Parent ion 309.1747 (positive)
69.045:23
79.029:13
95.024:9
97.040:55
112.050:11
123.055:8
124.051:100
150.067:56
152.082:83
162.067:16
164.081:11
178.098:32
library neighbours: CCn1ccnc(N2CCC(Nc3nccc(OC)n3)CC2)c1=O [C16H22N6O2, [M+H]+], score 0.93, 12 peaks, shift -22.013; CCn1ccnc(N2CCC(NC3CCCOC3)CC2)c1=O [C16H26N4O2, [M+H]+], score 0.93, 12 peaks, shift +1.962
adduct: [M+H]+
formula: C15H24N4OS
fragments: 152.082 C7H10N3O+; 150.067 C7H8N3O+; 124.051 C5H6N3O+
rdbe: 6
smiles: CCn1ccnc(N2CCC(NC3CCSC3)CC2)c1=O
name: 1-ethyl-3-{4-[(thiolan-3-yl)amino]piperidin-1-yl}-1,2-dihydropyrazin-2-one
instrument: Bruker timsTOF Pro 2
collision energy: 60 eV
ccs: 170.7
